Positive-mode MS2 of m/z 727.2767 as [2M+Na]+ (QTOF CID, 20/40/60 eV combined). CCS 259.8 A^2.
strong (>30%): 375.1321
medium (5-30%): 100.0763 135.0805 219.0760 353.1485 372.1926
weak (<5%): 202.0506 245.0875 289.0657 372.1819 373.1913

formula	C20H20N2O4
fragments	375.1321 C20H20N2NaO4+; 219.0760 C11H11N2O3+; 202.0506 C11H8NO3+; 135.0805 C9H11O+
groups	amide, imide, methoxy, benzene ring
smiles	COc1ccccc1C(C)NC(=O)c1cccc(N2C(=O)CCC2=O)c1
